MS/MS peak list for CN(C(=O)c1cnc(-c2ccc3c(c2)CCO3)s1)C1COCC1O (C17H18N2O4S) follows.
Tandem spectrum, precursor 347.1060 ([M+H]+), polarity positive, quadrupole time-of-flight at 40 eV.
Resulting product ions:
mz,intensity
347.107,100
204.048,79
202.033,60
230.028,47
261.070,26
163.021,13
126.055,7
146.060,6
CCS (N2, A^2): 184.5
